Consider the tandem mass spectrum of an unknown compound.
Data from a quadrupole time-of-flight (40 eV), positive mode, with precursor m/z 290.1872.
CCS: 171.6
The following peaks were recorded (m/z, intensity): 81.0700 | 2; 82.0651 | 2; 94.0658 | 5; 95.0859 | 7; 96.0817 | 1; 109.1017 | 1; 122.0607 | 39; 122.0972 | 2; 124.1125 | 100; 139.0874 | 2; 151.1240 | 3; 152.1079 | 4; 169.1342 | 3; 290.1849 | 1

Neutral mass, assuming [M+H]+: 290.1872 - 1.0073 = 289.1799 Da.
Considering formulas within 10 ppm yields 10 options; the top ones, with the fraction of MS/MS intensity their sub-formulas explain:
C13H24FN3O3 -0.9 ppm, 77%
C16H23N3O2 +3.1 ppm, 100%
C11H24ClN7 +6.1 ppm, 95%
C9H20FN9O +8.4 ppm, 100%
Coverage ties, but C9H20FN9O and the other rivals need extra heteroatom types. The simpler C16H23N3O2 is right (+3.1 ppm; RDBE 7).
Interpretation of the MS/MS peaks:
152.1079 C9H14NO+, loss of C7H10N2O
124.1125 C8H14N+, loss of C8H10N2O2
122.0607 C7H8NO+, loss of C9H16N2O
95.0859 C7H11+, loss of C9H13N3O2
94.0658 C6H8N+, loss of C10H16N2O2
Suggested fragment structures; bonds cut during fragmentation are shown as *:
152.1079 *C(=O)C12CCCCC1NCC2
124.1125 *C12CCCCC1NCC2
122.0607 *Cc1cc(C)c[nH]c1=O
It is rac-(3aR,7aS)-N-[(5-methyl-2-oxo-1,2-dihydropyridin-3-yl)methyl]-octahydro-1H-indole-3a-carboxamide, C16H23N3O2; SMILES string Cc1c[nH]c(=O)c(CNC(=O)C23CCCCC2NCC3)c1.
